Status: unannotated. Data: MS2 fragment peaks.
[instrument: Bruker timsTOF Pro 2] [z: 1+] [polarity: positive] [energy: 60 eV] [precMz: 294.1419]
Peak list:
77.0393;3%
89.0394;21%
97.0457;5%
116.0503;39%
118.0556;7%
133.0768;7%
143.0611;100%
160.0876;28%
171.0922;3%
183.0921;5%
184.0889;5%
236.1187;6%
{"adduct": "[M+H]+", "formula": "C15H17F2N3O", "smiles": "C1CC(Nc2ncnc3ccc(C)cc23)C(O)C(F)(F)C1"}
